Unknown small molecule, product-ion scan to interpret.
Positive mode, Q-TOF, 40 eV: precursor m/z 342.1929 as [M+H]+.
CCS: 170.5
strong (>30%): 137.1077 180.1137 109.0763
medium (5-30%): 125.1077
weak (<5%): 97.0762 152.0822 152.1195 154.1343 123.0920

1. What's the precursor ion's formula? C18H24N5O2+
2. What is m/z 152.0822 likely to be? C7H10N3O+
3. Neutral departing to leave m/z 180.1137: C9H10N2O
4. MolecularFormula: C18H23N5O2
5. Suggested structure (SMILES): CCn1nc(C)c(CNC(=O)NCCOc2ccc(C#N)cc2)c1C
